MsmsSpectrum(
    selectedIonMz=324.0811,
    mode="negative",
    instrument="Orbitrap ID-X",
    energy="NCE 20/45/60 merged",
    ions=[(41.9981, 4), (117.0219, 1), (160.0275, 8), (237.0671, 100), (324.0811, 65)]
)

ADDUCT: [M-H]-
FORMULA: C17H15N3O2S
GROUPS: amide, benzene ring
SMILES: CCc1nnc(NC(=O)c2ccc(Oc3ccccc3)cc2)s1
NAME: N-(5-ethyl-1,3,4-thiadiazol-2-yl)-4-phenoxybenzamide
